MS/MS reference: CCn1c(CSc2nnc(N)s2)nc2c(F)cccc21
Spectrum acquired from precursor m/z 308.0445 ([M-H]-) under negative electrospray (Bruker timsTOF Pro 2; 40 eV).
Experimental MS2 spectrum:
• 66.0101: 14
• 89.9470: 3
• 97.9815: 15
• 129.0460: 2
• 130.9619: 100
• 135.0363: 96
• 164.0385: 3
• 179.0084: 13
• 179.0128: 5
• 180.0185: 6
• 181.0239: 83
• 209.0551: 87
Ion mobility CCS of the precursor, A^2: 165.2
